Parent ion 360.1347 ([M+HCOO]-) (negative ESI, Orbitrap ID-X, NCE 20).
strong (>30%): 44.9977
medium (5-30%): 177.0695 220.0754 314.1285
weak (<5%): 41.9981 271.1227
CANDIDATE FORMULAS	C12H21N5O3S (0.0 ppm), C12H18F5N3O (-1.6 ppm), C20H17N3O (-2.1 ppm), C9H22FN5O4S (-3.7 ppm); 17 CHNOPSFCl formulas within 5 ppm
FORMULA	C12H21N5O3S
PRECURSOR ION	C13H22N5O5S-
FRAGMENTS	314.1285 C12H20N5O3S-, 220.0754 C7H14N3O3S-, 177.0695 C6H13N2O2S-
SMILES	Cc1[nH]ncc1CNC(=O)N1CCCN(S(C)(=O)=O)CC1
